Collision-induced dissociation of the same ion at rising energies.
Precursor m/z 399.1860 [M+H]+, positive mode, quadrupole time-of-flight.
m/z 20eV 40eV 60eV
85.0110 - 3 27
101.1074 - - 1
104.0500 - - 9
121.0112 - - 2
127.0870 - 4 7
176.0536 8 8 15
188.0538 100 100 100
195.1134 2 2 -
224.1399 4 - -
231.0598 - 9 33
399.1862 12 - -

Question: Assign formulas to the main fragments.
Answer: 231.0598 C12H11N2OS+, 188.0538 C11H10NS+, 176.0536 C10H10NS+
Question: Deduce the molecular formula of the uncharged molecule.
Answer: C21H26N4O2S
Question: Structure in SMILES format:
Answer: Cc1nc(-c2ccccc2)sc1CNC(=O)N1CCCN(C(=O)C2CC2)CC1
